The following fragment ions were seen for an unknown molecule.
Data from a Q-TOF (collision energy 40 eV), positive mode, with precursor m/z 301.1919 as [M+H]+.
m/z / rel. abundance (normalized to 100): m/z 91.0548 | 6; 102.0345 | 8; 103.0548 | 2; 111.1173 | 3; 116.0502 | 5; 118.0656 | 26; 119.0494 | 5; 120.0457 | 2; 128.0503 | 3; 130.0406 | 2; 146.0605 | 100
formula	C18H24N2O2
smiles	CC1CCC(C)(NC(=O)C(C)Oc2cccc(C#N)c2)CC1
